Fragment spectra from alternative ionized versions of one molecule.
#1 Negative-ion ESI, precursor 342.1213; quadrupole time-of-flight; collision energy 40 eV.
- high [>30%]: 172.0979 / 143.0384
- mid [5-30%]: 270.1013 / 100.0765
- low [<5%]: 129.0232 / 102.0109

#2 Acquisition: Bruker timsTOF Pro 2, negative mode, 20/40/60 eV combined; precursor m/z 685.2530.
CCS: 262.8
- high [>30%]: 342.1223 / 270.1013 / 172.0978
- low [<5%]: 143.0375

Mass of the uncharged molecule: 343.1286 from 342.1213 as [M-H]-; 343.1301 from 685.2530 as [2M-H]-.
1. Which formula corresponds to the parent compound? C15H22ClN3O4
2. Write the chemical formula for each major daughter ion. from the [2M-H]- precursor, 342.1223 C15H21ClN3O4-; 270.1013 C12H17ClN3O2-; 172.0978 C8H14NO3-; 143.0375 C6H8ClN2-
3. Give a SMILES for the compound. Cc1nn(CC(=O)N(CCC(=O)O)C2CCOCC2)c(C)c1Cl
